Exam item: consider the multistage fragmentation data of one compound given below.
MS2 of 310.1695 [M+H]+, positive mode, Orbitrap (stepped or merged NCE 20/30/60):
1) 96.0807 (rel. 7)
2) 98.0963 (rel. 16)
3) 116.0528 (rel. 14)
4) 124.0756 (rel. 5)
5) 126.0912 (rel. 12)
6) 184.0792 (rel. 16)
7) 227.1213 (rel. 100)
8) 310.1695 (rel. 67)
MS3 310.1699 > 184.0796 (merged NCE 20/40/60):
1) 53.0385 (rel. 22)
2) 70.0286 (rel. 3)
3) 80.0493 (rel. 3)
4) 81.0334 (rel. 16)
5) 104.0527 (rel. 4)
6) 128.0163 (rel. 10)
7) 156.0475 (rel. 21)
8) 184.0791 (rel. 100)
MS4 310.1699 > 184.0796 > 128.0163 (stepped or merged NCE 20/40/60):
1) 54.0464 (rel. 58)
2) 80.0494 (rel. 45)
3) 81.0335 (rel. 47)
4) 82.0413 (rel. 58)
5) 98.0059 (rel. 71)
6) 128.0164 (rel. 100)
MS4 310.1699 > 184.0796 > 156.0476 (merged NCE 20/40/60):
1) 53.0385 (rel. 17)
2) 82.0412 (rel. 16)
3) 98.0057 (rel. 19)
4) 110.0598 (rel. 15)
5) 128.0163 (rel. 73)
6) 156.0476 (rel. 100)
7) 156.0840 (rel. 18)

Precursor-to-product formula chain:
C14H24N5OS+ -(C5H10N4)-> C9H14NOS+ -(C4H8)-> C5H6NOS+
C14H24N5OS+ -(C5H10N4)-> C9H14NOS+ -(C2H4)-> C7H10NOS+
{"formula": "C14H23N5OS", "smiles": "n1(C)ncnc1CN1CCCC(C(=O)N2CCSCC2)C1", "name": "4-{1-[(1-methyl-1H-1,2,4-triazol-5-yl)methyl]piperidine-3-carbonyl}thiomorpholine"}
